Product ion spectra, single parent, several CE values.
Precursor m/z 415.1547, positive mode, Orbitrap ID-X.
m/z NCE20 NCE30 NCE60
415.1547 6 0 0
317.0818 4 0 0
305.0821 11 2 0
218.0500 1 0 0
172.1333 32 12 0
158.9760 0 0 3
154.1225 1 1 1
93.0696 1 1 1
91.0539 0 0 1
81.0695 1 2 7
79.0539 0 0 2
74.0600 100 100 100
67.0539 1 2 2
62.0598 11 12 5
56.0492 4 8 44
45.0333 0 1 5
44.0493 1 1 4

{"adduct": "[M+H]+", "fragments": "305.0821 C13H19Cl2N2O2+, 172.1333 C9H18NO2+, 74.0600 C3H8NO+, 56.0492 C3H6N+", "formula": "C20H28Cl2N2O3", "smiles": "CC(C)(CNC(=O)N1CCOC2(CCOCC2)CC1)c1ccc(Cl)c(Cl)c1"}
